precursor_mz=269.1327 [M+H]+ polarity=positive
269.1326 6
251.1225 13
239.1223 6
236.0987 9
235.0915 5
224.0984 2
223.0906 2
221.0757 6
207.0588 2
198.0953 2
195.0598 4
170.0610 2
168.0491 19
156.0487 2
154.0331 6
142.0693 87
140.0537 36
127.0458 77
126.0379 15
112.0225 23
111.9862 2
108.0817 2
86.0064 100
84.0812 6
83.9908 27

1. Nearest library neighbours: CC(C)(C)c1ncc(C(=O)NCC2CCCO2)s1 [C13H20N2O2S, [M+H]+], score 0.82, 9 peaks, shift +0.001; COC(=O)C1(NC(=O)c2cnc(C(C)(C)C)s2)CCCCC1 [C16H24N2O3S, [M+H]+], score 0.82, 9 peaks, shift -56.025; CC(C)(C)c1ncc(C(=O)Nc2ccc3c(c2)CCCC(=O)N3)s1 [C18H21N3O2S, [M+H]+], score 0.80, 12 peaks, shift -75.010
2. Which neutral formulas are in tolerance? C11H25O3PS (-2.9 ppm), C13H20N2O2S (+3.3 ppm), C18H17FO (-3.4 ppm), C8H21ClN6S (+6.5 ppm); 19 CHNOPSFCl formulas within 10 ppm
3. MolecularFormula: C13H20N2O2S
4. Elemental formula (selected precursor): C13H21N2O2S+
5. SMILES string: CC(C)(C)c1ncc(C(=O)NC2(CCO)CC2)s1
6. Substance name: 2-tert-butyl-N-[1-(2-hydroxyethyl)cyclopropyl]-1,3-thiazole-5-carboxamide
7. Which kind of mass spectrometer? Bruker timsTOF Pro 2
8. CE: 40 eV
9. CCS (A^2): 167.2
